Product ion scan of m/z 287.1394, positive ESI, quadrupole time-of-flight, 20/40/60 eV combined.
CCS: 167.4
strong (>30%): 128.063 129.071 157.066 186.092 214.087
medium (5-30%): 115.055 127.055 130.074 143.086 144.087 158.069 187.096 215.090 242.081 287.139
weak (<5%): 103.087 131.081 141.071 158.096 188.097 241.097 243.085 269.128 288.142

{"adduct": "[M+H]+", "precursor_ion": "C16H19N2O3+", "fragments": "186.092 C12H12NO+; 129.071 C10H9+; 128.063 C10H8+", "formula": "C16H18N2O3", "rdbe": "9", "smiles": "CCNC(=O)CN1C(=O)CC2(CCc3ccccc32)C1=O"}
